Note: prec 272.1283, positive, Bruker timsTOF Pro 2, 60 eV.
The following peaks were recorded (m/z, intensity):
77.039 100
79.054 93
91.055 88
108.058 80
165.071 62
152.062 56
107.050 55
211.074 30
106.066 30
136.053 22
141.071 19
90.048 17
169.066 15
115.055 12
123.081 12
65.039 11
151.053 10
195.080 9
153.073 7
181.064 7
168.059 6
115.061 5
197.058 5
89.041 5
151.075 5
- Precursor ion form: [M+H]+
- Which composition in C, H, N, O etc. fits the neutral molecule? C16H17NO3
- Structure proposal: COc1cc(C)ccc1OCc1ccc(C(N)=O)cc1
- Library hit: 4-[(2-methoxy-4-methylphenoxy)methyl]benzamide
